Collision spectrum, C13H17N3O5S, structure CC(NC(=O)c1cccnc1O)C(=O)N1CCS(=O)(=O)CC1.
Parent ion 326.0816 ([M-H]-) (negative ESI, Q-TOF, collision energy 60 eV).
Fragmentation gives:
+++ over 30%	94.029 [C5H4NO-] / 113.071 [C5H9N2O-] / 119.024 [C6H3N2O-]
++ 5 to 30%	63.961 [O2S-] / 78.985 [CH3O2S-] / 88.039 / 90.985 [C2H3O2S-] / 92.050 [C6H6N-] / 103.029 [C6H3N2-] / 119.061 [C7H7N2-] / 120.045 / 122.025 [C6H4NO2-] / 132.032 / 137.035 [C6H5N2O2-] / 147.056 [C8H7N2O-] / 163.052 [C8H7N2O2-] / 174.067 [C9H8N3O-] / 175.038 / 190.061 [C9H8N3O2-]
+ up to 5%	97.039 [C4H5N2O-]
Ion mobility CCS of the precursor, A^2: 181.5
